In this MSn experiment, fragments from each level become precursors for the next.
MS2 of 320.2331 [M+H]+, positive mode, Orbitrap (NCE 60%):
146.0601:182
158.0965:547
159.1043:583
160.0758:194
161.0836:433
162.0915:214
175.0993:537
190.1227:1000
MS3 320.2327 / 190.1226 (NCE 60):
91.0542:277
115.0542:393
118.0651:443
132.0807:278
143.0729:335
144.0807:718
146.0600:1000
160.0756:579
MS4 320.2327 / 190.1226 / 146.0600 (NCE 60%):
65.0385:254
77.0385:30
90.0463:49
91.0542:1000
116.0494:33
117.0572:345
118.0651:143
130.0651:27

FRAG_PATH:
C18H30N3O2+, minus C6H14N2O gives C12H16NO+, minus C3H8 gives C9H8NO+
formula	C18H29N3O2
smiles	COc1c(N)ccc2c1CCCC(N1CCN(CCO)CC1)C2
